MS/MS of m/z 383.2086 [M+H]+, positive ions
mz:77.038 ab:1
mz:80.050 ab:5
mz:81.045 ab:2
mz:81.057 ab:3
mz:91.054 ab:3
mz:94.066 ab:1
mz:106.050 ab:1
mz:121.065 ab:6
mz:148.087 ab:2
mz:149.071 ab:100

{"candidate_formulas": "C14H32ClN6O2P (+0.1 ppm), C15H32Cl2N6O (-0.4 ppm), C21H26N4O3 (+2.2 ppm), C15H31ClN4O5 (+7.9 ppm), C26H26N2O (-8.3 ppm); 62 CHNOPSFCl formulas within 10 ppm", "formula": "C21H26N4O3", "rdbe": "11", "name": "1-[4-(5-cyclopropyl-1-methyl-1H-pyrazole-3-carbonyl)piperazin-1-yl]-2-(3-methoxyphenyl)ethan-1-one", "smiles": "COc1cccc(CC(=O)N2CCN(C(=O)c3cc(C4CC4)n(C)n3)CC2)c1", "instrument": "Bruker timsTOF Pro 2", "collision_energy": "60 eV", "ccs": "184.0"}
